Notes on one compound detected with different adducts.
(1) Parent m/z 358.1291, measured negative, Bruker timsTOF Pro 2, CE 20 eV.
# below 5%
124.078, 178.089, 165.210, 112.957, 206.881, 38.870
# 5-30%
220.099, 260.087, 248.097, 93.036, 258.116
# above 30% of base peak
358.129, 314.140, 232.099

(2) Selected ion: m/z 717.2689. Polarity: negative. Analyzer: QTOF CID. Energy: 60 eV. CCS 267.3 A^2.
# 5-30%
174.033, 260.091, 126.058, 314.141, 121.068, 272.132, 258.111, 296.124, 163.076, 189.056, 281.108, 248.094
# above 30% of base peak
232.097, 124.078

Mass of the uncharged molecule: 359.1364 from 358.1291 as [M-H]-, 359.1381 from 717.2689 as [2M-H]-.
{"formula": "C19H21NO6", "fragments": "from the [2M-H]- precursor, 314.141 C18H20NO4-, 126.058 C6H8NO2-, 124.078 C7H10NO-, 121.068 C8H9O-", "smiles": "COc1ccc2c(c1)OCC(C(=O)N(C)Cc1cc(C(=O)O)c(C)o1)C2"}
